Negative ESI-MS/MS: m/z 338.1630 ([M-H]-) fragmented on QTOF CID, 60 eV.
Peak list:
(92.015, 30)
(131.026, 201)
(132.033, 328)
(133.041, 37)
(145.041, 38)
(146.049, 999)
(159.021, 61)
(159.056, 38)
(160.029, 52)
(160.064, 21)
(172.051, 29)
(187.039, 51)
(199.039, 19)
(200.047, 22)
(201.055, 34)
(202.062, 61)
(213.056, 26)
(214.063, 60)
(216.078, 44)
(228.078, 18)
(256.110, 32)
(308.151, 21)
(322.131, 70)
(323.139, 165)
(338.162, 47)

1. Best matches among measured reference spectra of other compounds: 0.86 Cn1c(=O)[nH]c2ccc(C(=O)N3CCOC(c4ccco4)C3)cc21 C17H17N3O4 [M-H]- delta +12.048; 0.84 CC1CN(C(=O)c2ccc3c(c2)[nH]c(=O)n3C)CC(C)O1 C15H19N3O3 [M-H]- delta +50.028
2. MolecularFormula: C18H21N5O2
3. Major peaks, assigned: 323.139 C17H17N5O2-; 322.131 C17H16N5O2-; 216.078 C11H10N3O2-; 214.063 C11H8N3O2-; 202.062 C10H8N3O2-; 187.039 C9H5N3O2-; 159.021 C8H3N2O2-; 131.026 C7H3N2O-
4. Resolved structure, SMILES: Cn1nccc1C1CCN(C(=O)c2ccc3c(c2)[nH]c(=O)n3C)CC1
